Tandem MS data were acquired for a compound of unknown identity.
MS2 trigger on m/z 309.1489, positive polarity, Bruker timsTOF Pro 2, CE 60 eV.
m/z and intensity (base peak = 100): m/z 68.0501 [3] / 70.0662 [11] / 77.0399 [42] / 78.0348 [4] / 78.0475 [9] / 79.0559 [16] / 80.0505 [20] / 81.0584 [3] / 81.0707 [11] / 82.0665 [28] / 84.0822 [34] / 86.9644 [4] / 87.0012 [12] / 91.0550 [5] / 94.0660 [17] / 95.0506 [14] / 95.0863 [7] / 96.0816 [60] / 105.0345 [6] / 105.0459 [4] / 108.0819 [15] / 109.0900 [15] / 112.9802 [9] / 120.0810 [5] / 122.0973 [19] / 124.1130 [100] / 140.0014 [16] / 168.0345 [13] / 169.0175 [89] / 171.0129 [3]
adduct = [M+H]+
precursor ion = C15H22ClN4O+
formula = C15H21ClN4O
groups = amide, tertiary amine, piperidine, pyrazole, aryl chloride
smiles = O=C(NC1CCN(C2CC2)CC1)c1[nH]nc(C2CC2)c1Cl
